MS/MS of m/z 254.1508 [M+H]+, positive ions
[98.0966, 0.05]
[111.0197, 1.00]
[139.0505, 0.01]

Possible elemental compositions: C12H19N3O3 (+3.5 ppm), C11H24ClNO3 (-3.7 ppm), C10H16FN7 (-6.3 ppm), C7H20ClN7O (+6.9 ppm); 9 CHNOPSFCl formulas within 10 ppm
What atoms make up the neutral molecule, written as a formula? C12H19N3O3
Peak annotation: 111.0197 C4H3N2O2+, 98.0966 C6H12N+
How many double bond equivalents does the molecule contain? 5
Substructure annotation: amide; alcohol; pyrazole
Suggested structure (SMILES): CCOc1cc(C(=O)N(C)C2CCCC2O)n[nH]1
Instrument: Bruker timsTOF Pro 2
Energy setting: 60 eV
Collision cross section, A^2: 156.3
